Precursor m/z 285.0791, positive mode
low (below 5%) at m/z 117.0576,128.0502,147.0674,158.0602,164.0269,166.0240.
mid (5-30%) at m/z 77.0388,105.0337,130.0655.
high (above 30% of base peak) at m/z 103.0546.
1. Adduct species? [M+H]+
2. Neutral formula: C16H13ClN2O
3. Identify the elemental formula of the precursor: C16H14ClN2O+
4. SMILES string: Clc1ccccc1NCc1coc(-c2ccccc2)n1
5. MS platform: Bruker timsTOF Pro 2
6. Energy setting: 40 eV
7. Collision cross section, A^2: 161.6
